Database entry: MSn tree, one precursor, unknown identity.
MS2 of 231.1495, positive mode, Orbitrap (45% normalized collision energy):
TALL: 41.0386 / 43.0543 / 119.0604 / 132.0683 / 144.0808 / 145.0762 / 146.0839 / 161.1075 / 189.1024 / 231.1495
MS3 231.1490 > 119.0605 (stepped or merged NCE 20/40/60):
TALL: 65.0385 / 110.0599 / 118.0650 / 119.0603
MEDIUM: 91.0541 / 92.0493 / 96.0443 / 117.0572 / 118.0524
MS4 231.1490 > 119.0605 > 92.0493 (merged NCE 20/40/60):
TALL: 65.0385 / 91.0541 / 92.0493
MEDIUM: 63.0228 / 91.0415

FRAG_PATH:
C14H19N2O+ -(C7H12O)-> C7H7N2+ -(CHN)-> C6H6N+
adduct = [M+H]+
formula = C14H18N2O
class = Organoheterocyclic compounds > Pyrazolopyridines
smiles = CC(C)C(=O)c1c(C(C)C)nn2ccccc12
name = ibudilast
